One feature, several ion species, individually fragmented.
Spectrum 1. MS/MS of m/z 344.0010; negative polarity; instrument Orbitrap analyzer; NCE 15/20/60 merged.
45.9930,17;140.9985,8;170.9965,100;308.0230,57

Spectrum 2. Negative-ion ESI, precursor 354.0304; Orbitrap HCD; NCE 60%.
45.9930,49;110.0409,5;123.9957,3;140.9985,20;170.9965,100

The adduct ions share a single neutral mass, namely 309.0316 from 344.0010 as [M+Cl]-, 309.0322 from 354.0304 as [M+HCOO]-.
formula: C13H9ClFN3O3
fragments: from the [M+Cl]- precursor, 308.0230 C13H8ClFN3O3-; 170.9965 C6H4ClN2O2-; 45.9930 NO2-
name: DTHIB
smiles: O=C(Nc1ccc(F)cc1)Nc1ccc(Cl)c([N+](=O)[O-])c1
